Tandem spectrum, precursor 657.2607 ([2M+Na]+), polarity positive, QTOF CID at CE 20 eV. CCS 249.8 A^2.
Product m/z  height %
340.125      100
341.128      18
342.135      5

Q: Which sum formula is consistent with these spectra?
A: C14H18F3N3O2
Q: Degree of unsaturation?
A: 6
